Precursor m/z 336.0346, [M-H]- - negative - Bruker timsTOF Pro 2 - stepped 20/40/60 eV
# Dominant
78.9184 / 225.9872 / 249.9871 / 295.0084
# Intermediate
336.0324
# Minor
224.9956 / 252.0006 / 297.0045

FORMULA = C14H16BrN3O2
GROUPS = amide; benzene ring; aryl bromide
SMILES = Cc1noc(C(C)NC(=O)c2cc(C)c(Br)cc2C)n1
